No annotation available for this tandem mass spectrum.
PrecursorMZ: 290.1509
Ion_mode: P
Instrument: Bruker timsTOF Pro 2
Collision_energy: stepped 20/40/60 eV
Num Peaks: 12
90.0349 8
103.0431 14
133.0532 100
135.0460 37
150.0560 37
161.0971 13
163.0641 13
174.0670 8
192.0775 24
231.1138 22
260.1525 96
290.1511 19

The [M+H]+ assignment implies a neutral mass of 290.1509 - 1.0073 = 289.1436 Da.
Filtering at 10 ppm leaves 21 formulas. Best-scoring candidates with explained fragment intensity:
C15H19N3O3 +3.4 ppm, 100%
C9H20N7O2P +7.0 ppm, 98%
C8H16FN9O2 +8.7 ppm, 100%
Tied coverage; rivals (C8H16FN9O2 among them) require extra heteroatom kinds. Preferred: C15H19N3O3, +3.4 ppm, RDBE 8.
Product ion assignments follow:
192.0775 C9H10N3O2+, loss of C6H10O
174.0670 C9H8N3O+, loss of C6H12O2
Substructures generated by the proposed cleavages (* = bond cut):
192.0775 *Nc1nonc1-c1ccc(OC)cc1
The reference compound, CCC(CC)C(=O)Nc1nonc1-c1ccc(OC)cc1, has the formula C15H19N3O3.
